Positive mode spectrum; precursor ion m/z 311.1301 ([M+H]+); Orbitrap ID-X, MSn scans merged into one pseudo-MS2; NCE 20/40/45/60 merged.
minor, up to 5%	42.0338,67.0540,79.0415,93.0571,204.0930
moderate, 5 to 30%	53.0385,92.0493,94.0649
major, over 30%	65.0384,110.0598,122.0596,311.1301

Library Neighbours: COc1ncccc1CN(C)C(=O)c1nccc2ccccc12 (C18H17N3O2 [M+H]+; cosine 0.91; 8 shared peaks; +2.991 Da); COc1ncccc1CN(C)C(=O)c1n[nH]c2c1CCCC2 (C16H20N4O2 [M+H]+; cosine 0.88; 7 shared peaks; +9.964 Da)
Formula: C17H15FN4O
Groups: methoxy; benzene ring; pyridine; pyrimidine; aryl fluoride
Smiles: COc1ncccc1CNc1ncnc(-c2ccccc2)c1F
